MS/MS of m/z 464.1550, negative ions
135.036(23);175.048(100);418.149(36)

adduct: [M+HCOO]-
formula: C20H20F3N5O2
fragments: 418.149 C20H19F3N5O2-; 135.036 C7H4FN2-
smiles: CN(c1ncccc1C(F)(F)F)C1CCCN(C(=O)c2cc(-c3ccco3)[nH]n2)C1
instrument: Orbitrap ID-X
collision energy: stepped or merged NCE 20/30/60
